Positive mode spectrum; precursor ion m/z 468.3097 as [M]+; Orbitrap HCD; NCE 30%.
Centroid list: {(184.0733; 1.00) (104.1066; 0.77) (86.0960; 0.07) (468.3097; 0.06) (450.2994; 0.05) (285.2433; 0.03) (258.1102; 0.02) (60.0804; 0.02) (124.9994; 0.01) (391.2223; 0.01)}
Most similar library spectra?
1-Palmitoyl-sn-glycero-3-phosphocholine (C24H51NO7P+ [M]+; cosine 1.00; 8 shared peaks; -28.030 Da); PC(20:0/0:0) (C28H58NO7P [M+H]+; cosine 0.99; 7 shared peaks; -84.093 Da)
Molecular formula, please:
C22H47NO7P+
Major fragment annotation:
184.0733 C5H15NO4P+, 104.1066 C5H14NO+, 86.0960 C5H12N+
Class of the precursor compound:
Lipids and lipid-like molecules > Glycerophospholipids
Anyone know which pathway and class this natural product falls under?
Fatty acids; Glycerophospholipids; Glycerophosphocholines
Predicted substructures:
ester, alcohol, quaternary ammonium, phosphate, long alkyl chain
Structure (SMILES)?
C(CCCCCCCCC)CCCC(=O)OCC(O)COP(=O)(O)OCC[N+](C)(C)C
Proposed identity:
1-Myristoyl-sn-glycero-3-phosphocholine
Reported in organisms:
Homo sapiens
